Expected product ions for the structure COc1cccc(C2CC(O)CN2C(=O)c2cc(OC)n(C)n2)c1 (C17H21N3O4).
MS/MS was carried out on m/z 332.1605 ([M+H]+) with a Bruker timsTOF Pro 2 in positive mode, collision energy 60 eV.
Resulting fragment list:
**large** 124.0272 [C5H4N2O2+] / 139.0509 [C6H7N2O2+]
**medium** 96.0322 [C4H4N2O+] / 116.0624 [C9H8+] / 127.0546 [C10H7+] / 144.0571 [C8H6N3+]
**small** 81.0449 [C4H5N2+] / 115.0546 [C9H7+]
Ion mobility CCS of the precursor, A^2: 174.4
